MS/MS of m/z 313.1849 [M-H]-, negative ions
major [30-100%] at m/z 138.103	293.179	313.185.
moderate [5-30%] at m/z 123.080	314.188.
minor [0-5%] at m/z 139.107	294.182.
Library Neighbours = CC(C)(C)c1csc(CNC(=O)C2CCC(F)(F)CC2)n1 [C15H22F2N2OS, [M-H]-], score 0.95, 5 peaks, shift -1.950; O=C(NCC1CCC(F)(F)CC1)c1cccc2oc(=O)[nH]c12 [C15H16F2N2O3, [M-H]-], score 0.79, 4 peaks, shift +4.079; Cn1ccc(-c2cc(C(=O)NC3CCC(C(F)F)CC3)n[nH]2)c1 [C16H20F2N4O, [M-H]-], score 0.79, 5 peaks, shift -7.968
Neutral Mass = 314.1918
Formula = C15H24F2N4O
Name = 1-[2-(3,3-difluorocyclopentyl)ethyl]-3-[1-methyl-3-(propan-2-yl)-1H-pyrazol-4-yl]urea
Smiles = CC(C)c1nn(C)cc1NC(=O)NCCC1CCC(F)(F)C1
Instrument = Bruker timsTOF Pro 2
Collision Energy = 20/40/60 eV combined
Ccs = 180.6
